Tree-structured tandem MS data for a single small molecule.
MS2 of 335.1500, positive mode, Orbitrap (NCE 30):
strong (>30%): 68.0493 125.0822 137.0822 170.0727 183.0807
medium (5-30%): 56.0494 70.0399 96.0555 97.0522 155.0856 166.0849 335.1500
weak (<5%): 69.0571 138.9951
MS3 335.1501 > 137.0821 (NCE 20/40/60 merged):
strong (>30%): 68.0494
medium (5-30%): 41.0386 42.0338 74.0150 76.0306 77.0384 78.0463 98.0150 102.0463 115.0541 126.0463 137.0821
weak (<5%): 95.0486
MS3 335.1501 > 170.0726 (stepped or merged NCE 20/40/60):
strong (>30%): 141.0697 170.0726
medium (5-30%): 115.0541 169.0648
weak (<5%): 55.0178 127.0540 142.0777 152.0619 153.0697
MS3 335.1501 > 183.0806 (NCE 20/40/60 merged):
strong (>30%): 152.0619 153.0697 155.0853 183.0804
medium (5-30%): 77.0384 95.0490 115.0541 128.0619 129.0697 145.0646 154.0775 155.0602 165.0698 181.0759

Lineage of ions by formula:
C19H19N4O2+ -(C13H10O2)-> C6H9N4+
C19H19N4O2+ -(C7H9N4O)-> C12H10O+
C19H19N4O2+ -(C6H8N4O)-> C13H11O+
1. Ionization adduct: [M+H]+
2. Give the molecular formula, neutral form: C19H18N4O2
3. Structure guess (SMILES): O=C(COc1ccc(-c2ccccc2)cc1)N1CC(n2nccn2)C1
